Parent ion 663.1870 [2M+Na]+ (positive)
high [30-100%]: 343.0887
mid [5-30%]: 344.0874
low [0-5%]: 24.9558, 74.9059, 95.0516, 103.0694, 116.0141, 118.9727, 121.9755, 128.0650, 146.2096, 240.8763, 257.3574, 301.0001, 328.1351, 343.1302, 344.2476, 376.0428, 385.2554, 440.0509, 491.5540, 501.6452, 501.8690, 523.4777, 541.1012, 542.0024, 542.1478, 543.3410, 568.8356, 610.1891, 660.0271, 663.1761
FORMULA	C13H15F3N2O4
SMILES	Cc1noc(C)c1CC(=O)N1CC(C(=O)O)C(C(F)(F)F)C1
NAME	(3S,4S)-1-[2-(3,5-dimethyl-1,2-oxazol-4-yl)acetyl]-4-(trifluoromethyl)pyrrolidine-3-carboxylic acid
INSTRUMENT	Bruker timsTOF Pro 2
COLLISION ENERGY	20 eV
CCS	225.3
